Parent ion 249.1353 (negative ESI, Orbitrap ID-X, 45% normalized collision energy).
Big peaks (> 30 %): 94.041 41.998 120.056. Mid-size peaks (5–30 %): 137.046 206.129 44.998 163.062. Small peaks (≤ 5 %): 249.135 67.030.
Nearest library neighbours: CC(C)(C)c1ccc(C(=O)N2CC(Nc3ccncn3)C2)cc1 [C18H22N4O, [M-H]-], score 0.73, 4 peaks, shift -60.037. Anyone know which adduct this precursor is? [M-H]-. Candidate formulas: C12H26OS2 (+0.3 ppm), C12H18N4O2 (-1.6 ppm), C11H22O6 (+3.7 ppm); 4 CHNOPSFCl formulas within 5 ppm. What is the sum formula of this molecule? C12H18N4O2. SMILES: CC(Nc1ccc(C(N)=O)nn1)C1CCOCC1.
